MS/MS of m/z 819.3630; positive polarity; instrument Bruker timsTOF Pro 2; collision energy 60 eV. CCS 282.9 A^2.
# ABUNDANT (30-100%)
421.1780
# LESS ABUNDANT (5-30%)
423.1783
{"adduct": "[2M+Na]+", "formula": "C19H30N2O5S", "rdbe": "6"}
